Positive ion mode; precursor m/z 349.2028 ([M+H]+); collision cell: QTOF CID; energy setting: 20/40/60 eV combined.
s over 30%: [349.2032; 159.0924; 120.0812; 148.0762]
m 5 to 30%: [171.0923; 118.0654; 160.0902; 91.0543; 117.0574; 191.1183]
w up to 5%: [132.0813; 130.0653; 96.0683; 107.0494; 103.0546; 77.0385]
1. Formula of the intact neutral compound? C21H24N4O
2. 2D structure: CNC(=O)c1ccc(CN(C)Cc2cnc(C)n2-c2ccccc2)cc1
